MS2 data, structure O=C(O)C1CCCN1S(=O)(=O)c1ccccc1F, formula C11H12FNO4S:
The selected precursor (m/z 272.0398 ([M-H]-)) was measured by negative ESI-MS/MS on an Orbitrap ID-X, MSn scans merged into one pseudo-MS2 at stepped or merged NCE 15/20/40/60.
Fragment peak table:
40.0190 8% = C2H2N-
65.0395 10% = C5H5-
75.0238 29% = C6H3-
93.0344 100%
95.0300 53% = C6H4F-
112.0402 4% = C5H6NO2-
156.9961 8%
158.9917 8% = C6H4FO2S-
